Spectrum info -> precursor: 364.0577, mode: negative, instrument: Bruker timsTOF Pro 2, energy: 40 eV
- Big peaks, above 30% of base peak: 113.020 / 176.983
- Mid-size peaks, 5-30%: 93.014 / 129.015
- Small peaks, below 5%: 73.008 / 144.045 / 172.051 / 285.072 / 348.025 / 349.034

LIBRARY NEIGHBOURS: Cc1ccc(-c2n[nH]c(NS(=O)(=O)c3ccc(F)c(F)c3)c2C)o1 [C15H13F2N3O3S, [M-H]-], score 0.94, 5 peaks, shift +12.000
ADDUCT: [M-H]-
FORMULA: C16H13F2N3O3S
NAME: 3,5-difluoro-N-[3-(2-methoxyphenyl)-1H-pyrazol-5-yl]benzene-1-sulfonamide
SMILES: COc1ccccc1-c1cc(NS(=O)(=O)c2cc(F)cc(F)c2)[nH]n1
